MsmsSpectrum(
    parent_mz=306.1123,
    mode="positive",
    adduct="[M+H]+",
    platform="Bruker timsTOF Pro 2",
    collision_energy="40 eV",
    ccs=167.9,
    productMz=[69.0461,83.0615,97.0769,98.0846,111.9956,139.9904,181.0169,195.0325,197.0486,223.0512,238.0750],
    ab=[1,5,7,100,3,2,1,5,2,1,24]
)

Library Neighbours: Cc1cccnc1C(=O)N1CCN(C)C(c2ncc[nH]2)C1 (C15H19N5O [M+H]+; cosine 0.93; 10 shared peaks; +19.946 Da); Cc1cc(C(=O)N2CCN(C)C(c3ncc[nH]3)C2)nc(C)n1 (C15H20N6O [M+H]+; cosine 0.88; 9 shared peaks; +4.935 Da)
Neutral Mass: 305.1043
Candidate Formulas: C10H17FN5O3P (-0.9 ppm), C14H16ClN5O (+2.2 ppm), C16H16FNO4 (-4.3 ppm), C10H22F2NO3PS (+7.9 ppm), C9H13F6N5 (-8.2 ppm); 48 CHNOPSFCl formulas within 10 ppm
Formula: C14H16ClN5O
Fragments: 238.0750 C11H13ClN3O+; 195.0325 C9H8ClN2O+; 98.0846 C5H10N2+; 97.0769 C5H9N2+; 83.0615 C4H7N2+
Rdbe: 9
Smiles: CN1CCN(C(=O)c2ccc(Cl)cn2)CC1c1ncc[nH]1
